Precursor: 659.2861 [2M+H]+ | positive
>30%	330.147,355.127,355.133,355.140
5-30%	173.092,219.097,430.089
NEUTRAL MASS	329.1389
FORMULA	C18H15N7
FRAGMENTS	330.147 C18H16N7+
RDBE	15
SMILES	c1ccc(-c2nnc3n2CCN(c2ccc4nccnc4n2)C3)cc1
NAME	3-phenyl-7-{pyrido[2,3-b]pyrazin-6-yl}-5H,6H,7H,8H-[1,2,4]triazolo[4,3-a]pyrazine
INSTRUMENT	Bruker timsTOF Pro 2
COLLISION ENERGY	stepped 20/40/60 eV
CCS	233.8
